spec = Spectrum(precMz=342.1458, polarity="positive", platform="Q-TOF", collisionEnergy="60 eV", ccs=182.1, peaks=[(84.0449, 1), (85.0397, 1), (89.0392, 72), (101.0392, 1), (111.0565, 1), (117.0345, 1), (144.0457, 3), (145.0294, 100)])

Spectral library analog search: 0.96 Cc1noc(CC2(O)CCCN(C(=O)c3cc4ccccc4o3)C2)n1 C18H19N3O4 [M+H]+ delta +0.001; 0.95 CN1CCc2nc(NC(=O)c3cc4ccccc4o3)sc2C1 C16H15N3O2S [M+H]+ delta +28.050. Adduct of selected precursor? [M+H]+. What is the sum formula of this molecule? C18H19N3O4. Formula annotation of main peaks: 145.0294 C9H5O2+, 144.0457 C9H6NO+, 89.0392 C7H5+. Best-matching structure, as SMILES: O1CCN(C(=O)c2cc3ccccc3o2)CC1c1nnc(C(C)C)o1.
